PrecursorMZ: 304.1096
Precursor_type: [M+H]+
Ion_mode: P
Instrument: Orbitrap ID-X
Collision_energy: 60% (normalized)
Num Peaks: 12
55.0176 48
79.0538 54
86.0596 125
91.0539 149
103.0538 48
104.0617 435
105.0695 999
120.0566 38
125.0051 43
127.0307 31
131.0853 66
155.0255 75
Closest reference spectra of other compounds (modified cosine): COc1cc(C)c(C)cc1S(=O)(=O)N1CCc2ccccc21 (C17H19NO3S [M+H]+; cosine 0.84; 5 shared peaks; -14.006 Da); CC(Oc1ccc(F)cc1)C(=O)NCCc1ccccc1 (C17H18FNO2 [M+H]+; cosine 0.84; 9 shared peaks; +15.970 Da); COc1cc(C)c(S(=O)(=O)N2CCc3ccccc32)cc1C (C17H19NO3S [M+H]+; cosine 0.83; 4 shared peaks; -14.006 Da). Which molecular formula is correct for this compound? C17H18ClNO2. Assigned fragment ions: 105.0695 C8H9+, 104.0617 C8H8+, 91.0539 C7H7+. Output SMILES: CC(Oc1ccccc1Cl)C(=O)NCCc1ccccc1.
